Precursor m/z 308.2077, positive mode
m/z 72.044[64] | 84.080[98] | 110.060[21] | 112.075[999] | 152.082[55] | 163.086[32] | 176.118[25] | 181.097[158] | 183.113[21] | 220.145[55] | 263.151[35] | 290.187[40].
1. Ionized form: [M+H]+
2. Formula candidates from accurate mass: C15H33NOS2 (+0.2 ppm), C15H25N5O2 (-1.3 ppm), C10H26ClN9 (+1.5 ppm), C14H29NO6 (+3.0 ppm)
3. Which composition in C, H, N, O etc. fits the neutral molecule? C15H25N5O2
4. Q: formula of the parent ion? C15H26N5O2+
5. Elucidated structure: CCc1nn(C)cc1NC(=O)C1CCN(C(=O)N(C)C)CC1
6. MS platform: Orbitrap ID-X
7. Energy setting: NCE 30%
